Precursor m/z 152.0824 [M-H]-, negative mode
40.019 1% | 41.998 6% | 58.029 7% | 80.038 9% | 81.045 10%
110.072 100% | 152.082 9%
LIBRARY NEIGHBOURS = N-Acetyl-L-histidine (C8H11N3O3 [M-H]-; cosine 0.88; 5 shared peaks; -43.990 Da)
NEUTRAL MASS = 153.0902
FORMULA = C7H11N3O
NP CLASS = Alkaloids > Histidine alkaloids > Imidazole alkaloids
GROUPS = amide, imidazole
NAME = N-Acetylhistamine
SMILES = CC(=O)NCCc1cnc[nH]1
REPORTED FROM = Spinacia oleracea, Caenorhabditis elegans
INSTRUMENT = Orbitrap ID-X
COLLISION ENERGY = merged NCE 20/30/60
